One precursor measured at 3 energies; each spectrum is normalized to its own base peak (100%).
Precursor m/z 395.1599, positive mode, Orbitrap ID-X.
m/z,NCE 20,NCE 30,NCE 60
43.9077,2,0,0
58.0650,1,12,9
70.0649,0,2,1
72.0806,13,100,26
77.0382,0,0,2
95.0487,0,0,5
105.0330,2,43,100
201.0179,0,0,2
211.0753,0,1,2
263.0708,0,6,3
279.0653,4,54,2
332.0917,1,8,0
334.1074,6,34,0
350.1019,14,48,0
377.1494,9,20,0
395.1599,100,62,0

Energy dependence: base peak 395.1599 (C22H23N2O5+) at low CE -> 105.0330 (C7H5O+) at high CE.
{"adduct": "[M+H]+", "formula": "C22H22N2O5", "smiles": "CN(C)CCN1C(=O)C(=O)C(=C(O)c2ccccc2)C1c1ccc2c(c1)OCO2"}
